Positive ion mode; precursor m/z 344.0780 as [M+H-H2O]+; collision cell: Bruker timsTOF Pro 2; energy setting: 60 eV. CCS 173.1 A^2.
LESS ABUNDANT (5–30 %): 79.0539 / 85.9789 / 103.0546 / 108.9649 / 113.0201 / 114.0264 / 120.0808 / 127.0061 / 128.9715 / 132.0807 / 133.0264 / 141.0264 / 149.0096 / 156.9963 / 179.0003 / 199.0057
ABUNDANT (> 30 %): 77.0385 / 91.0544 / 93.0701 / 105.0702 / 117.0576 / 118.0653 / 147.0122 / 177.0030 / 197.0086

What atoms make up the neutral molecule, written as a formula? C15H15ClF3N3O2. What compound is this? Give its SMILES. FC(F)(F)c1nn(CC(=O)NCc2ccccc2CO)c(C)c1Cl. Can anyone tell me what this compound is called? 2-[4-chloro-5-methyl-3-(trifluoromethyl)-1H-pyrazol-1-yl]-N-{[2-(hydroxymethyl)phenyl]methyl}acetamide.
